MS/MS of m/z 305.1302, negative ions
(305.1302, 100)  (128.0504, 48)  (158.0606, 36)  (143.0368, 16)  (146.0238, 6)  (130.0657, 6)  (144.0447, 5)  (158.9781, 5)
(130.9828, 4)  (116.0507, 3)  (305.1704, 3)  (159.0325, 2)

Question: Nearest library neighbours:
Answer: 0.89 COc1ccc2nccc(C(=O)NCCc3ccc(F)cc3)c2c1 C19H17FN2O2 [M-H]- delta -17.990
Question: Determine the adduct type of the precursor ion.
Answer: [M-H]-
Question: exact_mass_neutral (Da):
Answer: 306.1368
Question: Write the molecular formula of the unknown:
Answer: C19H18N2O2
Question: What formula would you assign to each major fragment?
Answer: 158.0606 C10H8NO-, 144.0447 C9H6NO-, 143.0368 C9H5NO-, 130.0657 C9H8N-, 128.0504 C9H6N-, 116.0507 C8H6N-
Question: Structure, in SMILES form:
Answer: CCc1ccccc1NC(=O)c1ccnc2ccc(OC)cc12
Question: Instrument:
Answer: Orbitrap ID-X, MSn scans merged into one pseudo-MS2
Question: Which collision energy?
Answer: stepped or merged NCE 20/40/45/60
